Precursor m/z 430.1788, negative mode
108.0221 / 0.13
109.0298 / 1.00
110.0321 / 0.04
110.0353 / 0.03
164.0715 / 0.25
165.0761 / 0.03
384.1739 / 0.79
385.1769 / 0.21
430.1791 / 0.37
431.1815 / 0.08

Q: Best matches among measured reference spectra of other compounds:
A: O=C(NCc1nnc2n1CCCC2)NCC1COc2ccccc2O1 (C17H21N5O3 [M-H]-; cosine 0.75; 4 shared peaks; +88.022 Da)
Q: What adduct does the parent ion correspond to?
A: [M+HCOO]-
Q: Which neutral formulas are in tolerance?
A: C21H24FN3O3 (+1.1 ppm), C9H24F5N9S (+2.7 ppm), C19H23F4N3O (+7.5 ppm); 75 CHNOPSFCl formulas within 10 ppm
Q: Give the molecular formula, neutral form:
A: C21H24FN3O3
Q: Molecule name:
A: 1-[(2,3-dihydro-1,4-benzodioxin-2-yl)methyl]-3-[1-(4-fluorophenyl)piperidin-4-yl]urea
Q: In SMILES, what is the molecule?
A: O=C(NCC1COc2ccccc2O1)NC1CCN(c2ccc(F)cc2)CC1
Q: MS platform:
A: Bruker timsTOF Pro 2
Q: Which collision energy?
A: 20/40/60 eV combined
Q: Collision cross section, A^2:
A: 211.6
